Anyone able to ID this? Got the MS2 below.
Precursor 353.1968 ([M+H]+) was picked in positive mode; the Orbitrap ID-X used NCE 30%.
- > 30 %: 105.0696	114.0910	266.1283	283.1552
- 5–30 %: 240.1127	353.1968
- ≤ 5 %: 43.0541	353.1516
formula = C20H24N4O2
name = 2-METHYL-N-(2-{1-[(3-METHYLPHENYL)METHYL]-2-OXO-1H,2H,3H-IMIDAZO[4,5-B]PYRIDIN-3-YL}ETHYL)PROPANAMIDE
smiles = Cc1cccc(Cn2c(=O)n(CCNC(=O)C(C)C)c3ncccc32)c1
